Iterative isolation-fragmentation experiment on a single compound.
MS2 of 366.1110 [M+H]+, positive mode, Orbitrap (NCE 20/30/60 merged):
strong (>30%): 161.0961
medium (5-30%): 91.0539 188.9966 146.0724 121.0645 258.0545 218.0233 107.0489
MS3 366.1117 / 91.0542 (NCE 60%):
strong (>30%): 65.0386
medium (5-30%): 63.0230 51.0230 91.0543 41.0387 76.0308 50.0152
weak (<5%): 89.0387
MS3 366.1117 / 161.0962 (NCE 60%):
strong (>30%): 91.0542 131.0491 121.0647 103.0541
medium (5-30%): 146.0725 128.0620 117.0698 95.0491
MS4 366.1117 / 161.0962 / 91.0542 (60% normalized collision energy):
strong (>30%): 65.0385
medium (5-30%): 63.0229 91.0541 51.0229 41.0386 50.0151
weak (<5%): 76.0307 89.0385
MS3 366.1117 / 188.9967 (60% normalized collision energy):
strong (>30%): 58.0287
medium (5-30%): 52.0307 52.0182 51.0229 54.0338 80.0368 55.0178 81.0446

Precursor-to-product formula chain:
C16H20N3O5S+, minus C9H13N3O5S gives C7H7+
C16H20N3O5S+, minus C5H7N3O4S gives C11H13O+, minus C4H6O gives C7H7+
C16H20N3O5S+, minus C11H15NO gives C5H5N2O4S+
FORMULA: C16H19N3O5S
SMILES: COc1cccc(C2CCCN2S(=O)(=O)c2cnn(CC(=O)O)c2)c1
